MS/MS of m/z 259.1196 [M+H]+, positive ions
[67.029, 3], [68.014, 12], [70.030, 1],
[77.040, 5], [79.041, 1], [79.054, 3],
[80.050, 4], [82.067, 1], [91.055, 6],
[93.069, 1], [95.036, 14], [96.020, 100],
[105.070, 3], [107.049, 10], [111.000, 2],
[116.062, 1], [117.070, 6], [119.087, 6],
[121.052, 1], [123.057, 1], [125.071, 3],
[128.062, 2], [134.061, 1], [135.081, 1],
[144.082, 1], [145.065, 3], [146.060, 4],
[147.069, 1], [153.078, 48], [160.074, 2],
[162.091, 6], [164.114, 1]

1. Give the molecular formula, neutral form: C13H14N4O2
2. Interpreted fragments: 153.078 C6H9N4O+; 107.049 C7H7O+; 96.020 C3H2N3O+; 95.036 C3H3N4+; 68.014 C3H2NO+
3. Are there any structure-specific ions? 91.055 = benzyl/tropylium; 77.040 = phenyl
4. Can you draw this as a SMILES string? CC1COc2ccccc2CN1C(=O)c1c[nH]nn1
5. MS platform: Bruker timsTOF Pro 2
6. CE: 40 eV
7. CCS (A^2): 156.2
